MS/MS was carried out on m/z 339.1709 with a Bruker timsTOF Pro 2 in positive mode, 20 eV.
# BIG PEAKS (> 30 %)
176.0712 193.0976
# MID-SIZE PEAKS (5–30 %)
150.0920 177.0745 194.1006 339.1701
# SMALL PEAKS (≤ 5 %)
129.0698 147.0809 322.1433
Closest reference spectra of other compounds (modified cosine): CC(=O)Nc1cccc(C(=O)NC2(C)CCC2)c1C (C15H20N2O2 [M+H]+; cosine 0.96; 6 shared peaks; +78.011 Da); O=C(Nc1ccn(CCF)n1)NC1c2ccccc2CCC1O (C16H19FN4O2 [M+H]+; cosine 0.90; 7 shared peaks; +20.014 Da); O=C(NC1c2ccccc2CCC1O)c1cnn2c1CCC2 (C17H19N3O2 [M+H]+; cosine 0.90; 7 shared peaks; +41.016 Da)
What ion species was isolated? [M+H]+
Candidate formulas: C13H28ClN4O2P (-0.6 ppm), C20H22N2O3 (+1.7 ppm), C12H26N4O5S (+3.6 ppm); 44 CHNOPSFCl formulas within 10 ppm
Empirical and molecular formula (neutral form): C20H22N2O3
Annotate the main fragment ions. 322.1433 C20H20NO3+, 193.0976 C10H13N2O2+, 176.0712 C10H10NO2+, 150.0920 C9H12NO+, 147.0809 C10H11O+
Please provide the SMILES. CN1CCOc2ccc(C(=O)NC3c4ccccc4CCC3O)cc21
